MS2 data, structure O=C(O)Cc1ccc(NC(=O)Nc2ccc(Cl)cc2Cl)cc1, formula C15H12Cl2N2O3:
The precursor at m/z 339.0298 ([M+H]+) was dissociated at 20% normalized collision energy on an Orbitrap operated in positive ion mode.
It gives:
Dominant, over 30%: 339.0295 | Intermediate, 5 to 30%: 106.0646; 152.0702; 161.9867; 293.0254
